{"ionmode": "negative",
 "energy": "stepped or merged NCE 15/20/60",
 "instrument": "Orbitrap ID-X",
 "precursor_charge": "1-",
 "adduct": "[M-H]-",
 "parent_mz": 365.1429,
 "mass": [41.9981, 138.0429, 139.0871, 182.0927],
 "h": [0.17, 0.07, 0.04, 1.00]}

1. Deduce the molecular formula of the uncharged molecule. C17H20F2N4O3
2. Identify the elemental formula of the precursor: C17H19F2N4O3-
3. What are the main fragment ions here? 182.0927 C8H12N3O2-, 138.0429 C6H6N2O2-, 41.9981 CNO-
4. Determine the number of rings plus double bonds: 9
5. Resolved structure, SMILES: CC(NC(=O)N1CCC2(CC1)NC(=O)N(C)C2=O)c1cccc(F)c1F
